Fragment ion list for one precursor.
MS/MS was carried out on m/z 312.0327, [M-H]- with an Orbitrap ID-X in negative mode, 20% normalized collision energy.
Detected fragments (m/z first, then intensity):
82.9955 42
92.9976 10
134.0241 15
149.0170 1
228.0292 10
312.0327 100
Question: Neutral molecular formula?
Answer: C16H11NO4S
Question: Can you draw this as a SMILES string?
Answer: O=C(Oc1cccc(NC(=O)c2cccs2)c1)c1ccco1
Question: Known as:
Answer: 3-[(2-thienylcarbonyl)amino]phenyl 2-furoate
